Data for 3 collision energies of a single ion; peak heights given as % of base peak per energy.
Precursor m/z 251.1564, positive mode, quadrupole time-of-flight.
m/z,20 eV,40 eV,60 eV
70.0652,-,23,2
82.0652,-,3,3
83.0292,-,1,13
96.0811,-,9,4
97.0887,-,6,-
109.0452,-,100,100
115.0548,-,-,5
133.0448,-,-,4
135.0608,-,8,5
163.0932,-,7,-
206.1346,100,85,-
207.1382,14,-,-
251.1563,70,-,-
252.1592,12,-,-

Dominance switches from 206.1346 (C13H17FN+) to 109.0452 (C7H6F+) across the collision energy range.
Which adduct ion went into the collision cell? [M+H]+. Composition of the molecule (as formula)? C14H19FN2O. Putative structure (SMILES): C1CC(Cc2ccccc2F)CCN1CC(N)=O. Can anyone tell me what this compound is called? 2-{4-[(2-fluorophenyl)methyl]piperidin-1-yl}acetamide.
